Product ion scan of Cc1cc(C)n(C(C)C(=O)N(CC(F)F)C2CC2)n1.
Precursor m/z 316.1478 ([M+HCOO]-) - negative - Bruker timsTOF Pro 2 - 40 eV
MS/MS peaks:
107.0610 100
109.0442 14
132.0563 11
144.0814 15
197.1103 4
199.0870 9
225.1037 14
252.1133 33
269.1310 5
272.1154 6
272.1231 3
